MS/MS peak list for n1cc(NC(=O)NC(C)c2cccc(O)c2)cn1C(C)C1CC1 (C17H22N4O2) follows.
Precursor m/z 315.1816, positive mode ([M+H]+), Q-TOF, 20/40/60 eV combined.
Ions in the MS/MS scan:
peak_mz | relative abundance (%) | Ion
315.1820 | 18 | C17H23N4O2+
247.1196 | 100 | C12H15N4O2+
195.1250 | 6 | C9H15N4O+
178.0987 | 10 | C9H12N3O+
127.0622 | 46 | C4H7N4O+
121.0660 | 57 | C8H9O+
110.0360 | 30 | C4H4N3O+
103.0554 | 10 | C8H7+
93.0712 | 6 | C7H9+
91.0554 | 6 | C7H7+
84.0567 | 2 | C3H6N3+
77.0399 | 8 | C6H5+
CCS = 182.9
